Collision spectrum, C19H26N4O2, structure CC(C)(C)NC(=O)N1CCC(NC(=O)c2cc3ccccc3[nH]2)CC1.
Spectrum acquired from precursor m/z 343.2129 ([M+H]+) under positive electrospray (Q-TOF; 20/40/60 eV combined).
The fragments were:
#m/e | Rel. Int.
84.0821 | 13
89.0395 | 11
101.1082 | 3
116.0503 | 16
118.0658 | 3
127.0875 | 4
130.0657 | 3
144.0450 | 100
153.0669 | 4
227.1185 | 2
244.1449 | 66
270.1241 | 50
287.1510 | 18
343.2138 | 5
